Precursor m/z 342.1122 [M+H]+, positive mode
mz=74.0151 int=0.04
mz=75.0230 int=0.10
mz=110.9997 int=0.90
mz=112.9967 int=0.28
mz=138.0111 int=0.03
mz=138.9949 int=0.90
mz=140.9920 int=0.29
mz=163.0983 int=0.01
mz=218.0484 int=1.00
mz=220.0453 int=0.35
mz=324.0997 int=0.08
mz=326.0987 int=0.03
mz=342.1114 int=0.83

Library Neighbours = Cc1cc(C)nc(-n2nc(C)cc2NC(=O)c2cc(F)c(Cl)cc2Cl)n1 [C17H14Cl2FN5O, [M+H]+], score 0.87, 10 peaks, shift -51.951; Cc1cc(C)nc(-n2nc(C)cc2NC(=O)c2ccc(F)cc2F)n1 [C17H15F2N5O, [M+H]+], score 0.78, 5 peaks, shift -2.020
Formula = C17H16ClN5O
Fragments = 218.0484 C11H9ClN3+, 138.9949 C7H4ClO+, 110.9997 C6H4Cl+
Groups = amide; benzene ring; pyrazole; pyrimidine; aryl chloride
Smiles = Cc1cc(C)nc(-n2nc(C)cc2NC(=O)c2cccc(Cl)c2)n1
Instrument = Bruker timsTOF Pro 2
Collision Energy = stepped 20/40/60 eV
Ccs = 177.8
